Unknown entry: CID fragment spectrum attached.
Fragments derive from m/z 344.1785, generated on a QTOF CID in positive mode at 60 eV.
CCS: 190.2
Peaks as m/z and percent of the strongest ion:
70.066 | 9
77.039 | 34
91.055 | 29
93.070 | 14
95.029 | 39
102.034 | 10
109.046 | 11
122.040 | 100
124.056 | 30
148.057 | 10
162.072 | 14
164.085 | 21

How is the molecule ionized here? [M+H]+. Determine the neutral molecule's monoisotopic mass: 343.1696. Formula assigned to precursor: C19H23FN3O2+. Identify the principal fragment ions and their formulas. 162.072 C10H9FN+, 148.057 C9H7FN+, 124.056 C7H7FN+, 122.040 C7H5FN+, 109.046 C7H6F+, 102.034 C7H4N+, 95.029 C6H4F+, 77.039 C6H5+. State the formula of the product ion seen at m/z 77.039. C6H5+. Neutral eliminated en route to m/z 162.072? C9H14N2O2. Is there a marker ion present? 109.046 = fluorobenzyl; 77.039 = phenyl; 70.066 = pyrrolinium (proline/pyrrolidine immonium). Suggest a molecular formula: C19H22FN3O2. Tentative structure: CCCc1cc(C(=O)NC2CCN(c3ccccc3F)C2)cc(=O)[nH]1.
